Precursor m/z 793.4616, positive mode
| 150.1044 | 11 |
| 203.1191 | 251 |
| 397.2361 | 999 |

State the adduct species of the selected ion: [2M+H]+
Molecular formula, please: C21H28N6O2
Main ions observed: 203.1191 C12H15N2O+
Deduced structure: CC1CCN(c2ccc(C(=O)NC3CCCN(c4ccnn4C)C3=O)cn2)CC1
Instrument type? Bruker timsTOF Pro 2
Which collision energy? 20/40/60 eV combined
Collision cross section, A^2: 282.4
